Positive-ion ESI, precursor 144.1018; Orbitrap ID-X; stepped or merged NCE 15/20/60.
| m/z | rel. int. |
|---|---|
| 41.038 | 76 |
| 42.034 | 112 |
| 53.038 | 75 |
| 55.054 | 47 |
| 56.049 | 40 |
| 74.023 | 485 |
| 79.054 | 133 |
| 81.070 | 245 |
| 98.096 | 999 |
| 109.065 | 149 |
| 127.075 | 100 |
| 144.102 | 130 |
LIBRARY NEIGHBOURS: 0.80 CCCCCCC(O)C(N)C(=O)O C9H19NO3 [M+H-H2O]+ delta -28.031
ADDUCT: [M+H]+
CANDIDATE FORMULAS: C7H13NO2 (-0.7 ppm)
FORMULA: C7H13NO2
FRAGMENTS: 109.065 C7H9O+; 98.096 C6H12N+; 81.070 C6H9+; 79.054 C6H7+; 74.023 C2H4NO2+
RDBE: 2
CLASS: Organic acids and derivatives > Carboxylic acids and derivatives
GROUPS: carboxylic acid; primary amine
SMILES: CC(C1CC1)C(N)C(=O)O
NAME: C7H13NO2
REPORTED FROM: Amanita castanopsidis
